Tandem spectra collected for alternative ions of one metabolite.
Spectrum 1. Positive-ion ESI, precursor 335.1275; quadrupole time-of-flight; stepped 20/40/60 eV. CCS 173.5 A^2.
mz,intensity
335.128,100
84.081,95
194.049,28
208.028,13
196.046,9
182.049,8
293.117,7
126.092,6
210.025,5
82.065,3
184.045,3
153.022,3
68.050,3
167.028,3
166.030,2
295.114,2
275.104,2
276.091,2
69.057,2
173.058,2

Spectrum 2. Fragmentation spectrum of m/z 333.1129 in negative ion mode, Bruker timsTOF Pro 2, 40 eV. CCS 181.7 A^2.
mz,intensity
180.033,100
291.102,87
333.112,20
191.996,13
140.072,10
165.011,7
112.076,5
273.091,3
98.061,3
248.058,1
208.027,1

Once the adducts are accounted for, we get 334.1202 from 335.1275 as [M+H]+, 334.1202 from 333.1129 as [M-H]-.
{"formula": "C16H19ClN4O2", "fragments": "from the [M+H]+ precursor, 293.117 C14H18ClN4O+, 208.028 C9H7ClN3O+, 194.049 C9H9ClN3+, 182.049 C8H9ClN3+, 84.081 C5H10N+", "smiles": "CC(=O)N1CCC(C)(C(=O)Nc2nc3cccc(Cl)c3n2C)C1"}
